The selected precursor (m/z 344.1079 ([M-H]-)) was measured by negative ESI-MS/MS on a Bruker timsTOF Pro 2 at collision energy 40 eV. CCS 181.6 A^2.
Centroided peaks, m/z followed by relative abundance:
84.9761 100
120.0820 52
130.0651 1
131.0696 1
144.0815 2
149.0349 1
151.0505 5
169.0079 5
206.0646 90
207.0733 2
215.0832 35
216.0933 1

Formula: C17H19N3O3S
Fragments: 215.0832 C12H11N2O2-; 206.0646 C11H12NOS-; 169.0079 C6H5N2O2S-; 151.0505 C7H7N2O2-; 120.0820 C8H10N-; 84.9761 C3HOS-
Smiles: o1nc(C)cc1C(=O)N1CSCC1C(=O)Nc1cccc(C)c1C
